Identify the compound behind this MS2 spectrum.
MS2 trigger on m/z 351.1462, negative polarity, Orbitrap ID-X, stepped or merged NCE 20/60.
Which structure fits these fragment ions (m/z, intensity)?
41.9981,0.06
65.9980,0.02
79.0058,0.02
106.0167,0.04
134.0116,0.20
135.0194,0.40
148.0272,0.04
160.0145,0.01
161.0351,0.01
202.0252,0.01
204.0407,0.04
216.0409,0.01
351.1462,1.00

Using [M-H]-, the arithmetic 351.1462 + 1.0073 gives 352.1535 Da for M.
For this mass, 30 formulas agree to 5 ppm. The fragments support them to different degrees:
C19H20N4O3 -0.2 ppm, 100%
C10H22FN8O3P -0.5 ppm, 93%
C13H21N8O2P +2.7 ppm, 93%
C16H21FN4O4 -3.4 ppm, 100%
C12H17FN10O2 +4.2 ppm, 93%
Result: C19H20N4O3 (-0.2 ppm, RDBE 12). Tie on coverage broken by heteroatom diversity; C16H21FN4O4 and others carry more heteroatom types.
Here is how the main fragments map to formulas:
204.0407 C9H6N3O3-, loss of C10H13N
135.0194 C6H3N2O2-, loss of C13H16N2O
134.0116 C6H2N2O2-, loss of C13H17N2O
106.0167 C5H2N2O-, loss of C14H17N2O2
41.9981 CNO-, loss of C18H19N3O2; cyanate
Portions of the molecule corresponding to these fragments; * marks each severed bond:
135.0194 *c1ccc2oc(=O)[nH]c2n1
134.0116 *c1ccc2oc(=O)[nH]c2n1
Output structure O=c1[nH]c2nc(C(=O)N3CCN(c4cccc(C)c4C)CC3)ccc2o1, formula C19H20N4O3.
